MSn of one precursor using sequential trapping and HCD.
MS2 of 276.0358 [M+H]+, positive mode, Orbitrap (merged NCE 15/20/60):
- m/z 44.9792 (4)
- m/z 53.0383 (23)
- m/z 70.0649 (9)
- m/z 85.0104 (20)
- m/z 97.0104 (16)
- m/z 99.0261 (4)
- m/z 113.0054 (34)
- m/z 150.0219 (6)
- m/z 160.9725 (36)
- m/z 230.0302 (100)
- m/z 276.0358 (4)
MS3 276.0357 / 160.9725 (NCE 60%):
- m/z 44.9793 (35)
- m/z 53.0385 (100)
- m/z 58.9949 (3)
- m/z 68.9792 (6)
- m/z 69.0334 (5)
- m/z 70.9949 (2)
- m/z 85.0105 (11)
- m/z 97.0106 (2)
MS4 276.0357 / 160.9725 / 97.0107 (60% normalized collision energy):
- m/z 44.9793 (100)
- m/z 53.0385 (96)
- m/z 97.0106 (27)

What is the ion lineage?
C10H14NO4S2+, minus C5H9NO2 gives C5H5O2S2+, minus O2S gives C5H5S+
formula: C10H13NO4S2
smiles: Cc1ccc(S(=O)(=O)N2CCCC2C(=O)O)s1
